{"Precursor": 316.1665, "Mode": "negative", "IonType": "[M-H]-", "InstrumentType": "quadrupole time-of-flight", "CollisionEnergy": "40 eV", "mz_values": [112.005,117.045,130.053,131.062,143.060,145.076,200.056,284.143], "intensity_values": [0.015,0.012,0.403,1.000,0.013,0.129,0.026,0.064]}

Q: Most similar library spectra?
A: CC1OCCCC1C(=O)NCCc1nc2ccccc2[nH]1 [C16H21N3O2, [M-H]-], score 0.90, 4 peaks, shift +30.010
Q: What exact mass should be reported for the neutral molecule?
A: 317.1739
Q: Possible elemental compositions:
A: C17H23N3O3 (-0.5 ppm), C12H26F3N3OS (-3.4 ppm), C15H28NO4P (-5.7 ppm); 23 CHNOPSFCl formulas within 10 ppm
Q: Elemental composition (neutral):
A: C17H23N3O3
Q: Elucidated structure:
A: COC(=O)C(CC(C)C)NC(=O)Cn1c(C)nc2ccccc21
